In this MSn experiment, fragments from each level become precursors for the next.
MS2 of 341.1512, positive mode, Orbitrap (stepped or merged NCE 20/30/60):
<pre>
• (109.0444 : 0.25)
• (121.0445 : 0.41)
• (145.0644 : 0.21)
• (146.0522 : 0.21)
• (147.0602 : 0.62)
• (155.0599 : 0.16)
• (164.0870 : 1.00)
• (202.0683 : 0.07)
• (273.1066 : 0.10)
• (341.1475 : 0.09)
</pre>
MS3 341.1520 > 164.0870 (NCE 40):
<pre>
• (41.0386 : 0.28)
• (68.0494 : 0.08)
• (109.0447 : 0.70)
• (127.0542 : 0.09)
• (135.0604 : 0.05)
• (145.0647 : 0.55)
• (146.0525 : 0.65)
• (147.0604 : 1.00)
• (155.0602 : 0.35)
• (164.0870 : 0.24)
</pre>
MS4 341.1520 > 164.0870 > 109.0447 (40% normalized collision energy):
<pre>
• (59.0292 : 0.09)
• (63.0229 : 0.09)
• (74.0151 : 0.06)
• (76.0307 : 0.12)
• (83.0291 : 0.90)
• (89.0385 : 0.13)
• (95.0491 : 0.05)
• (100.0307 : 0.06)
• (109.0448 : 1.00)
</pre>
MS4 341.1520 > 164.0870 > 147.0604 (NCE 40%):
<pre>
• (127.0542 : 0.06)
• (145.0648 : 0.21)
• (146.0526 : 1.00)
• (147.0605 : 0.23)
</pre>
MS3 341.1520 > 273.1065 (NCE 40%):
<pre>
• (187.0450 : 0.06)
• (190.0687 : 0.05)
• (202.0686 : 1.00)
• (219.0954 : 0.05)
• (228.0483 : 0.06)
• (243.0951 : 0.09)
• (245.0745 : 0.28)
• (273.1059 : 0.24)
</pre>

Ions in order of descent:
C17H18FN6O+ -(C7H7N5O)-> C10H11FN+ -(C3H5N)-> C7H6F+
C17H18FN6O+ -(C7H7N5O)-> C10H11FN+ -(H3N)-> C10H8F+
Adduct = [M+H]+
Formula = C17H17FN6O
Smiles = Cn1cc(-c2cn(C(C(=O)NC3CC3)c3ccc(F)cc3)nn2)cn1
